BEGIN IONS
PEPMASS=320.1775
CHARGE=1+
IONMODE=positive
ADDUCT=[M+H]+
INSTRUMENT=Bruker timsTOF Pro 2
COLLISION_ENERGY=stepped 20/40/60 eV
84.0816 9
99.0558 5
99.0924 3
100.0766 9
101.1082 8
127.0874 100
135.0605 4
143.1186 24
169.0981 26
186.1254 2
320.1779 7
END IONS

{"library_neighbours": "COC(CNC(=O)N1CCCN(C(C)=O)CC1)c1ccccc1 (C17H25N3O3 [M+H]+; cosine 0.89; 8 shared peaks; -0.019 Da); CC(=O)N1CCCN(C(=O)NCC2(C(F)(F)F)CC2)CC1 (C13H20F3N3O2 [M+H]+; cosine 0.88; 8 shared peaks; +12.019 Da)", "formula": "C17H22FN3O2", "name": "4-acetyl-N-[2-(3-fluorophenyl)cyclopropyl]-1,4-diazepane-1-carboxamide", "smiles": "CC(=O)N1CCCN(C(=O)NC2CC2c2cccc(F)c2)CC1"}
